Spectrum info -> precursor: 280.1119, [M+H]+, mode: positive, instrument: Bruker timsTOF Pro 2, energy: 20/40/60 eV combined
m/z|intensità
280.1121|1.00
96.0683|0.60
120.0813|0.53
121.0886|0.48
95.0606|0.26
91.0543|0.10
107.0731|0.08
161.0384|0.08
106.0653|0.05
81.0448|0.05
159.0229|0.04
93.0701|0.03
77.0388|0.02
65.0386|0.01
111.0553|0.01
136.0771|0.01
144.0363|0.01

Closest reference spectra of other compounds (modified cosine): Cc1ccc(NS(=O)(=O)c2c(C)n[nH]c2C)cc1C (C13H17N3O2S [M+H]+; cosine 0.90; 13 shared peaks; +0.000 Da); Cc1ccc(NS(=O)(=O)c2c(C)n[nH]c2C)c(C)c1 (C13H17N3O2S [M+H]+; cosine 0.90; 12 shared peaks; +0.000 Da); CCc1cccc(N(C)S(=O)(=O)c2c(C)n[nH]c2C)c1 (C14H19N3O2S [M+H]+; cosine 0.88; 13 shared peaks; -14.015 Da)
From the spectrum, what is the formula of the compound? C13H17N3O2S
Key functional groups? aniline nitrogen, sulfonamide, benzene ring, pyrazole
Write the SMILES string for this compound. n1[nH]c(C)c(S(=O)(=O)N(C)c2cccc(C)c2)c1C
